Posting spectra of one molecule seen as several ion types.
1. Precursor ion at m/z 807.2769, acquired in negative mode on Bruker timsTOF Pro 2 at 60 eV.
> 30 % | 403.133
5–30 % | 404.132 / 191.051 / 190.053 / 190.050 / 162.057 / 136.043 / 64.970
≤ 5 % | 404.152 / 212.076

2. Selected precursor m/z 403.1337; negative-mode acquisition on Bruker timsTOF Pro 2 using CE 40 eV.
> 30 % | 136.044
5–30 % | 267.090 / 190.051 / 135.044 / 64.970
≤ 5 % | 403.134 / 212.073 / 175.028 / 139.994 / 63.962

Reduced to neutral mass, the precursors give 404.1421 from 807.2769 as [2M-H]-; 404.1410 from 403.1337 as [M-H]-.
Molecular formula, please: C20H24N2O5S. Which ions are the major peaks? from the [M-H]- precursor, 190.051 C10H8NO3-; 136.044 C4H10NO2S-; 135.044 C8H7O2-; 64.970 HO2S-. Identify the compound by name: methyl 4-({[3-(diethylsulfamoyl)phenyl]formamido}methyl)benzoate. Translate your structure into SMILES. CCN(CC)S(=O)(=O)c1cccc(C(=O)NCc2ccc(C(=O)OC)cc2)c1.
